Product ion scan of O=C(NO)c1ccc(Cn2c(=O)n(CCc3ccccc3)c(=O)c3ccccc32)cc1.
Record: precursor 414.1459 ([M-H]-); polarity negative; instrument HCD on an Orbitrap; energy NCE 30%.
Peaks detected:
#m/z	Height %	assignment
265.0970	100	C16H13N2O2-
161.0351	14	C8H5N2O2-
148.0399	5	C8H6NO2-
